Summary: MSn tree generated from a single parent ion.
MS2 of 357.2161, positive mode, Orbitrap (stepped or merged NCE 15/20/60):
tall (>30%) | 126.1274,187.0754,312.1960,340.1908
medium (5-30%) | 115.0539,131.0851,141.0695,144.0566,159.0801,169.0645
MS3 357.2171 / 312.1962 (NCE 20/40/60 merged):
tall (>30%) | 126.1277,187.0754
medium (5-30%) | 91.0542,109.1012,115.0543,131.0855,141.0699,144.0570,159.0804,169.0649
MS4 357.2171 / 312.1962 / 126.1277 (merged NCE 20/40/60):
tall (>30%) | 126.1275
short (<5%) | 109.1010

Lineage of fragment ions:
C21H29N2O3+, minus CH3NO gives C20H26NO2+, minus C12H10O2 gives C8H16N+
Determine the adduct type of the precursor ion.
[M+H]+
Give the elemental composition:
C21H28N2O3
Which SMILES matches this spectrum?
C1CC2(CC2C(=O)NC2(C(N)=O)CCC(C)(C)CC2)c2ccccc2O1
